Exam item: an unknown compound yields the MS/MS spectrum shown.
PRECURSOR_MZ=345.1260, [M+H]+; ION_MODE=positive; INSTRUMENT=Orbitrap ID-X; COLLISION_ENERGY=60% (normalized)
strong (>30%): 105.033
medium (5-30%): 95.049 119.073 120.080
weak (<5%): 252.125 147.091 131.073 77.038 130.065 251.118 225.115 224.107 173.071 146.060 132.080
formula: C18H20N2O3S
smiles: CCS(=O)(=O)Nc1ccc2c(c1)CN(C(=O)c1ccccc1)CC2
